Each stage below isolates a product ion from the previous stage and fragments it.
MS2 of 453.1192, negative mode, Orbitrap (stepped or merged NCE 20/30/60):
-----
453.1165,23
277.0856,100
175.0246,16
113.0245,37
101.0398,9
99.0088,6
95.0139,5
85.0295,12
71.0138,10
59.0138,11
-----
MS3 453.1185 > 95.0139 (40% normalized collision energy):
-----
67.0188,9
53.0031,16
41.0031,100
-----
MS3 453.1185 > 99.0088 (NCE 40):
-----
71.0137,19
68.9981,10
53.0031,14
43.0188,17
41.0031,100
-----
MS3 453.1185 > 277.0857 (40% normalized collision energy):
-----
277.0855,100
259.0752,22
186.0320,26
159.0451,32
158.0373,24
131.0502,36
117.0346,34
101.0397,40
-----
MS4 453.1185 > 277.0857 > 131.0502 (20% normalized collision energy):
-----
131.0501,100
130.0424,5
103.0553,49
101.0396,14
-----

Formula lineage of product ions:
C24H21O9- -(C19H18O7)-> C5H3O2-
C24H21O9- -(C20H18O6)-> C4H3O3-
C24H21O9- -(C6H8O6)-> C18H13O3-
PRECURSOR_TYPE:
[M-H]-
What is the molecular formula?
C24H22O9
So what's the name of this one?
Echoside C
Compound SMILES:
O=C(O)C1OC(Oc2c(-c3ccccc3)cc(O)c(-c3ccccc3)c2O)C(O)C(O)C1O
